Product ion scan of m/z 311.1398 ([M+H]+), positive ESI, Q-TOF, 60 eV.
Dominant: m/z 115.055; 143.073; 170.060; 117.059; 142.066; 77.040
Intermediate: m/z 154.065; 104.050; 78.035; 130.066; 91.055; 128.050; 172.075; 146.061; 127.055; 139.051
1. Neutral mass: 310.1317
2. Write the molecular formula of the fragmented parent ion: C18H19N2O3+
3. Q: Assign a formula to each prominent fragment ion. 170.060 C11H8NO+; 154.065 C11H8N+; 143.073 C10H9N+; 142.066 C10H8N+; 77.040 C6H5+
4. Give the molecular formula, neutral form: C18H18N2O3
5. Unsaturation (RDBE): 11
6. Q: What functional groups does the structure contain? amide, alcohol, benzene ring, pyridine
7. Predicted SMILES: O=C(NC1CC12CC(O)C2)c1ccc(=O)n(-c2ccccc2)c1
